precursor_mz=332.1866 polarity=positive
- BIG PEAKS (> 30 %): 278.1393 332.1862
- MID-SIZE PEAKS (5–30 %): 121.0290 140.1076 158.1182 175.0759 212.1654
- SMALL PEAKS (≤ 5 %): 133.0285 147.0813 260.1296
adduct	[M+H]+
formula	C19H25NO4
smiles	O=C(O)CCC1CCCN(C(=O)c2ccccc2OCC2CC2)C1
instrument	Bruker timsTOF Pro 2
collision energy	20 eV
ccs	177.6
